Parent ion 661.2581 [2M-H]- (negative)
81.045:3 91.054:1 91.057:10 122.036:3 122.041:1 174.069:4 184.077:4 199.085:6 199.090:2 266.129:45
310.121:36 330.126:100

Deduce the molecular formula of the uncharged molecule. C17H18FN3O3
Composition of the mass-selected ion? C34H35F2N6O6-
Identify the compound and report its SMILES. Cn1ncc(C(=O)O)c1C(=O)N1CC(F)C(Cc2ccccc2)C1
MS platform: Bruker timsTOF Pro 2
CE: stepped 20/40/60 eV
Collision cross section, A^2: 245.9
